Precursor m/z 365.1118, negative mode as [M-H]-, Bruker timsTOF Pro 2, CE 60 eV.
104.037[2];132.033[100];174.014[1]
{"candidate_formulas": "C16H22N4O2S2 (+1.8 ppm), C14H21F6O2P (+2.0 ppm), C18H20ClF5 (+4.7 ppm), C8H18F4N8O2S (-5.1 ppm), C18H20F2N2O2S (-6.2 ppm); 118 CHNOPSFCl formulas within 10 ppm", "formula": "C16H22N4O2S2", "smiles": "CCOc1ccccc1Nc1nnc(SCC(=O)NC(C)(C)C)s1"}
